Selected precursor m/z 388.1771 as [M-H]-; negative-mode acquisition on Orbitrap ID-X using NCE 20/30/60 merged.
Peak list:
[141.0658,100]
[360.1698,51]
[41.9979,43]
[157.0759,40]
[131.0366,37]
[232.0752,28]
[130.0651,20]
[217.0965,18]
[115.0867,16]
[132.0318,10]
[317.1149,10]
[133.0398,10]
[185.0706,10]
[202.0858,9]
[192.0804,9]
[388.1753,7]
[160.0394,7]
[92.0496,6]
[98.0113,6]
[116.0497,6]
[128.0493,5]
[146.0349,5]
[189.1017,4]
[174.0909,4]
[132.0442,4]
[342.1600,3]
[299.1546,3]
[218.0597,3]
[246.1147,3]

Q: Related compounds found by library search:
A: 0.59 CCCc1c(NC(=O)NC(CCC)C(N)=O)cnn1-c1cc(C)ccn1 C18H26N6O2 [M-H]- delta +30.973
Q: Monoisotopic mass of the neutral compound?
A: 389.1852
Q: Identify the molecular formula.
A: C22H23N5O2
Q: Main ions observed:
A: 157.0759 C10H9N2-, 146.0349 C7H4N3O-, 130.0651 C9H8N-, 128.0493 C9H6N-, 116.0497 C8H6N-, 92.0496 C6H6N-, 41.9979 CNO-
Q: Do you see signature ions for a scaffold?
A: 41.9979 = cyanate
Q: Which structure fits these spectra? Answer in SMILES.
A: c12ccccc1[nH]cc2CCNC(=O)C(C(C)C)n1nnc2ccccc2c1=O
Q: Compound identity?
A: EiM07-17983
